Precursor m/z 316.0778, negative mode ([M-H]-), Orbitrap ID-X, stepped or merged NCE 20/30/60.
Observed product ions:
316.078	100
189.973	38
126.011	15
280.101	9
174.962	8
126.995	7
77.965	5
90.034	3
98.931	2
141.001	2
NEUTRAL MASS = 317.0852
PRECURSOR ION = C14H19ClNO3S-
FRAGMENTS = 280.101 C14H18NO3S-, 189.973 C6H5ClNO2S-, 174.962 C6H4ClO2S-
NEUTRAL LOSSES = ClH (hydrogen chloride) to 280.101
FORMULA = C14H20ClNO3S
RDBE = 5
GROUPS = alcohol, sulfonamide, benzene ring, aryl chloride
SMILES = O=S(=O)(NCC(O)C1CCCCC1)c1ccccc1Cl
